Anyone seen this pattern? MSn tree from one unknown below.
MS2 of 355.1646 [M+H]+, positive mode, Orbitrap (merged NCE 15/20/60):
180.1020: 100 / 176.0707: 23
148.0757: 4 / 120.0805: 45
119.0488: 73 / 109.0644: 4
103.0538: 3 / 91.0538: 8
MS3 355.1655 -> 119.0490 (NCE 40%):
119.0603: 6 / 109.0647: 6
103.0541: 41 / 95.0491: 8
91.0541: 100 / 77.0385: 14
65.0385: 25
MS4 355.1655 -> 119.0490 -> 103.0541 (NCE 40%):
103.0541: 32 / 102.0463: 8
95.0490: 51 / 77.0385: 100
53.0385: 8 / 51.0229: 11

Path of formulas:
C20H23N2O4+ -(C12H16N2O3)-> C8H7O+ -(O)-> C8H7+
Elemental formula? C20H22N2O4
Identify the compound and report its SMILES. COC(=O)C(Cc1ccccc1)NC(=O)CNC(=O)c1ccc(C)cc1
